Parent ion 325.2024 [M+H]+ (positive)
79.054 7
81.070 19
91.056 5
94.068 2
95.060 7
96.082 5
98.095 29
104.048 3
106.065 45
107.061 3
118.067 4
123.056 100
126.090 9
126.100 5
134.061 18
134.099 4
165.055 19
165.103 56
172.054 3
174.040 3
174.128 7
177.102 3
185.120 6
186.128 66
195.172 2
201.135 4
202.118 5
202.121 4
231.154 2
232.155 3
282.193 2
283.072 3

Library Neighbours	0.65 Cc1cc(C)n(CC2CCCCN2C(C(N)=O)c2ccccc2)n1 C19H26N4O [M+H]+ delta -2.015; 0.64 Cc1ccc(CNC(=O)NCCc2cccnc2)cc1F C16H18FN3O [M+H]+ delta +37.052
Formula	C19H24N4O
Fragments	165.103 C9H13N2O+; 134.061 C8H8NO+; 123.056 C6H7N2O+; 118.067 C8H8N+; 106.065 C7H8N+; 104.048 C7H6N+; 95.060 C5H7N2+; 91.056 C7H7+
Groups	amide; pyridine; pyrazole; alkyne
Name	3,5-dimethyl-N-[(6-methylpyridin-2-yl)methyl]-N-(prop-2-yn-1-yl)-1-propyl-1H-pyrazole-4-carboxamide
Smiles	C#CCN(Cc1cccc(C)n1)C(=O)c1c(C)nn(CCC)c1C
Instrument	Bruker timsTOF Pro 2
Collision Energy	40 eV
Ccs	180.7
